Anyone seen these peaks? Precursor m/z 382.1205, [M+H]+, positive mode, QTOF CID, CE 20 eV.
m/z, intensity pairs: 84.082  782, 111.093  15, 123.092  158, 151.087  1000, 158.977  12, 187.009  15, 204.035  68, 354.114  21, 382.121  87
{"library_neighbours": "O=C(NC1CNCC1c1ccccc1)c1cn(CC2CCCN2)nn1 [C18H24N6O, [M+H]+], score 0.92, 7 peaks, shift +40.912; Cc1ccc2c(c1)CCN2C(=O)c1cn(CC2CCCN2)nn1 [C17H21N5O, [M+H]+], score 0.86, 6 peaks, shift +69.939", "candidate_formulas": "C11H18F2N7O4P (+1.6 ppm), C17H21Cl2N5O (+2.4 ppm), C12H21ClFN7O2S (-4.7 ppm), C20H17ClFN5 (-6.4 ppm), C18H24ClN3S2 (+8.4 ppm); 134 CHNOPSFCl formulas within 10 ppm", "formula": "C17H21Cl2N5O", "fragments": "204.035 C9H12Cl2N+; 84.082 C5H10N+", "groups": "amide, secondary amine, benzene ring, pyrrolidine, aryl chloride", "smiles": "CC(Cc1c(Cl)cccc1Cl)NC(=O)c1cn(CC2CCCN2)nn1", "name": "N-[1-(2,6-dichlorophenyl)propan-2-yl]-1-[(pyrrolidin-2-yl)methyl]-1H-1,2,3-triazole-4-carboxamide"}
